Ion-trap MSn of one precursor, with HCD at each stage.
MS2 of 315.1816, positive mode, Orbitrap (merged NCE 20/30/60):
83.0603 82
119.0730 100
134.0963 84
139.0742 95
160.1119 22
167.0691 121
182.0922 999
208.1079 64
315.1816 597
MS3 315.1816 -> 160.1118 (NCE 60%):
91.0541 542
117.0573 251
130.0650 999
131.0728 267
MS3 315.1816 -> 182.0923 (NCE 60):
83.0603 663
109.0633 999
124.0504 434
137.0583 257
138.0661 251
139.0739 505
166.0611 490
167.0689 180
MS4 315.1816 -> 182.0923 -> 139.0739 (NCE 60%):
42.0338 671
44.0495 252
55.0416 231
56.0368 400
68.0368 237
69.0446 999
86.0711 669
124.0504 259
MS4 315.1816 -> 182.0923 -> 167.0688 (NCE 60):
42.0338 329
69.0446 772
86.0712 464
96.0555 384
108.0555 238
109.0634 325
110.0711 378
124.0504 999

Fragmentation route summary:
C17H23N4O2+ -(C6H9N3O2)-> C11H14N+
C17H23N4O2+ -(C9H11N)-> C8H12N3O2+ -(C2H3O)-> C6H9N3O+
C17H23N4O2+ -(C9H11N)-> C8H12N3O2+ -(CH3)-> C7H9N3O2+
Adduct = [M+H]+
Formula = C17H22N4O2
Name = 4,6-dimethoxy-2-[4-(3-methylphenyl)piperazin-1-yl]pyrimidine
Smiles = O(C)c1cc(OC)nc(N2CCN(c3cccc(C)c3)CC2)n1
